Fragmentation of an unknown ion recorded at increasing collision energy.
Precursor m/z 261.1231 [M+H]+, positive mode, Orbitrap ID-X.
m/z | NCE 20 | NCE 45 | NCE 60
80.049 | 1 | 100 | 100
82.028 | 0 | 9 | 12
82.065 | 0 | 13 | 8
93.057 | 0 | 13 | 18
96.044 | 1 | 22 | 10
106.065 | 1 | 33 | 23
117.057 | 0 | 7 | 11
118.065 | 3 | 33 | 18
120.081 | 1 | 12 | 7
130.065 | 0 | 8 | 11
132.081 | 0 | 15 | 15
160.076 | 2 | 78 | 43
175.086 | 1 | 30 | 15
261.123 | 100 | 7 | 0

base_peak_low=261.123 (C14H17N2O3+); base_peak_high=80.049 (C5H6N+)
Formula: C14H16N2O3
Smiles: O=C(O)C1CCC(=O)N(C2CC2)C1c1ccncc1
